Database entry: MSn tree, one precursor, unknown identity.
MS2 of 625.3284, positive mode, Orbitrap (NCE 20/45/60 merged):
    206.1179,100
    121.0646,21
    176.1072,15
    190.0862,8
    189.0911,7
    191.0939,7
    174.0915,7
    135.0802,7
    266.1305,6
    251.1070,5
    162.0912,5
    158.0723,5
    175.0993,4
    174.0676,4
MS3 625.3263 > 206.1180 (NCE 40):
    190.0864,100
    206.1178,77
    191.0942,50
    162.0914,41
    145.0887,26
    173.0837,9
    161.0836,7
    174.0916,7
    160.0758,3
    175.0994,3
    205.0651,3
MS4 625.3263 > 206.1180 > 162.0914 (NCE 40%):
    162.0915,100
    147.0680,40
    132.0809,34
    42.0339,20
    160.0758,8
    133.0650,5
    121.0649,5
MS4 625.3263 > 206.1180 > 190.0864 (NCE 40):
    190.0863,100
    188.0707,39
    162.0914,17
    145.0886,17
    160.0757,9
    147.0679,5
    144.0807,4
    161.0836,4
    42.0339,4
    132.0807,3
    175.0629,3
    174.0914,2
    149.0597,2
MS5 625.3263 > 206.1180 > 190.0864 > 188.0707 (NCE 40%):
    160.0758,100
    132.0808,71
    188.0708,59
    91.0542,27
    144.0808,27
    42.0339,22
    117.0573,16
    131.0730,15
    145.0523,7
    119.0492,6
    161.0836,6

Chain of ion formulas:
C38H45N2O6+ -(C26H29NO4)-> C12H16NO2+ -(C2H4O)-> C10H12NO+
C38H45N2O6+ -(C26H29NO4)-> C12H16NO2+ -(CH4)-> C11H12NO2+ -(H2)-> C11H10NO2+
Adduct	[M+H]+
Formula	C38H44N2O6
Class	Isoquinolines and derivatives / Benzylisoquinolines
Smiles	COc1ccc(CC2c3cc(Oc4cc(CC5c6cc(OC)c(OC)cc6CCN5C)ccc4O)c(OC)cc3CCN2C)cc1
Name	Neferine
